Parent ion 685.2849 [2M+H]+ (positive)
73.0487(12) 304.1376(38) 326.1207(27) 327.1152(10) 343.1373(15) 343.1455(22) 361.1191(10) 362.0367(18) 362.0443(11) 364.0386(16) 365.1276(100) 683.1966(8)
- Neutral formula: C19H19FN2O3
- Which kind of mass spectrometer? Bruker timsTOF Pro 2
- Energy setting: stepped 20/40/60 eV
- Collision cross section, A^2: 242.5
